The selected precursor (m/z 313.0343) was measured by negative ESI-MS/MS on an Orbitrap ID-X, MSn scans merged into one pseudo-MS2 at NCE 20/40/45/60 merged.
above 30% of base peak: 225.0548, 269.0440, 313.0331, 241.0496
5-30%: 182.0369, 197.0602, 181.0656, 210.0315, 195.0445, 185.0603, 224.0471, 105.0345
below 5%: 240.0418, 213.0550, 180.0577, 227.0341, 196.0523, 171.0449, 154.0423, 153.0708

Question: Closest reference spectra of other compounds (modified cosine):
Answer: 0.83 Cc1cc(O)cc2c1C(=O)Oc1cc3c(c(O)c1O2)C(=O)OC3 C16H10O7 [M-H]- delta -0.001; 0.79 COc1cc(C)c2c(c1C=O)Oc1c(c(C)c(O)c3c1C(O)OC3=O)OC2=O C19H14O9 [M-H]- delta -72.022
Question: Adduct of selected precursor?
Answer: [M-H]-
Question: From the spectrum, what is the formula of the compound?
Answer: C16H10O7
Question: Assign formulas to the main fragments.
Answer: 269.0440 C15H9O5-; 241.0496 C14H9O4-; 225.0548 C14H9O3-
Question: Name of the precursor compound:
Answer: Endocrocin
Question: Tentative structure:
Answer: C1(=O)c2cc(O)cc(O)c2C(=O)c2c1cc(C)c(C(=O)O)c2O
